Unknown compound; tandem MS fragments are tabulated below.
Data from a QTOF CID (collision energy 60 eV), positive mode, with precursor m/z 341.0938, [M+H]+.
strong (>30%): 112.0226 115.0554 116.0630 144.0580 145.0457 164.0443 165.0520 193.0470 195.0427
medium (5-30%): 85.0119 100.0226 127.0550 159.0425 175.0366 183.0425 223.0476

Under [M+H]+, neutral M equals 341.0938 - 1.0073 = 340.0865 Da.
Of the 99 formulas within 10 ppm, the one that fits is C16H15F3N2OS (+2.4 ppm, RDBE 9).
What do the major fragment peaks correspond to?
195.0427 C11H6F3+, loss of C5H10N2OS
193.0470 C11H7F2O+, loss of C5H9FN2S
183.0425 C10H6F3+, loss of C6H10N2OS
159.0425 C8H6F3+, loss of C8H10N2OS
144.0580 C10H8O+, loss of C6H8F3N2S
Fragmentation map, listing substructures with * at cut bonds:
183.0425 *C1CC1c1cccc(C(F)(F)F)c1
159.0425 *C(*)c1cccc(C(F)(F)F)c1
144.0580 *C(=O)C1CC1c1cccc(*)c1
These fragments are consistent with N-[2-(1,3-thiazol-4-yl)ethyl]-2-[3-(trifluoromethyl)phenyl]cyclopropane-1-carboxamide, C16H15F3N2OS (FC(F)(F)c1cccc(C2CC2C(=O)NCCc2cscn2)c1).
